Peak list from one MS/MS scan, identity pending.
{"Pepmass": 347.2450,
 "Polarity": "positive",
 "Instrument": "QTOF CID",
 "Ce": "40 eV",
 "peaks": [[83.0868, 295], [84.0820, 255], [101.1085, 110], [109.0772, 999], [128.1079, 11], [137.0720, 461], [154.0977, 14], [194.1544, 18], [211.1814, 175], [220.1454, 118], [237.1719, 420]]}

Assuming [M+H]+, what neutral mass results? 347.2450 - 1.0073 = 346.2377 Da.
Considering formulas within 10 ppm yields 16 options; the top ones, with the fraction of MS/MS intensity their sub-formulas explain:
C12H30N10S +0.5 ppm, 96%
C19H30N4O2 +2.4 ppm, 100%
C12H27FN10O +6.9 ppm, 100%
C14H28F2N8 -8.0 ppm, 96%
Fragment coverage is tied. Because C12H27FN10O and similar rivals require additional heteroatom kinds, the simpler C19H30N4O2 is chosen (+2.4 ppm; RDBE 7).
Consistent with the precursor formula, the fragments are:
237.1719 C12H21N4O+, loss of C7H10O
137.0720 C7H9N2O+, loss of C12H22N2O
109.0772 C6H9N2+, loss of C13H22N2O2
84.0820 C5H10N+, loss of C14H21N3O2; tetrahydropyridinium (piperidine type)
83.0868 C6H11+, loss of C13H20N4O2
For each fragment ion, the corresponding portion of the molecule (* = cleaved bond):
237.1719 *NC1CCN(C(=O)Cc2c(C)n[nH]c2C)CC1
137.0720 *C(=O)Cc1c(C)n[nH]c1C
109.0772 *Cc1c(C)n[nH]c1C
84.0820 *C1CCN(*)CC1
All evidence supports C19H30N4O2 with the connectivity Cc1n[nH]c(C)c1CC(=O)N1CCC(NC(=O)C2CCCCC2)CC1.
